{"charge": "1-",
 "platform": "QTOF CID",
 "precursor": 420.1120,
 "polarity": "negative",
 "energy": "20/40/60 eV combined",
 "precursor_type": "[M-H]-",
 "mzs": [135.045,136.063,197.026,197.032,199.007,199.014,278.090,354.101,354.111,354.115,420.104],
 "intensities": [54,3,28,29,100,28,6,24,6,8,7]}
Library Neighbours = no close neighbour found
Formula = C20H23NO7S
Groups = amide, sulfone, methoxy, benzene ring
Smiles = COc1ccc(OC)c(CNC(=O)CCS(=O)(=O)c2ccc3c(c2)OCCO3)c1
